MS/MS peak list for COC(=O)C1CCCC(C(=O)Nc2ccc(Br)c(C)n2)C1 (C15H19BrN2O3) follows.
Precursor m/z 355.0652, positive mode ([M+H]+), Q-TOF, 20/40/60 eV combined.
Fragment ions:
# mz | INTENSITY
79.054 | 16
81.070 | 100
108.069 | 4
109.065 | 23
141.092 | 30
142.950 | 5
169.087 | 54
169.961 | 11
186.987 | 38
212.967 | 7
277.033 | 4
295.045 | 3
323.040 | 17
355.066 | 32
Ion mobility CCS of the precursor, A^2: 171.7
